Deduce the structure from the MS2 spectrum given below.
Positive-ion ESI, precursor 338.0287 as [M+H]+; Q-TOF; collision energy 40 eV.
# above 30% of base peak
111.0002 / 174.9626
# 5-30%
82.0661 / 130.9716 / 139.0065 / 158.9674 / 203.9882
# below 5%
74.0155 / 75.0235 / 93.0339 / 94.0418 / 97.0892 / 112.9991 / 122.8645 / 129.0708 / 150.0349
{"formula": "C12H16ClNO4S2", "smiles": "CC1(C)CS(=O)(=O)CCN1S(=O)(=O)c1ccccc1Cl"}
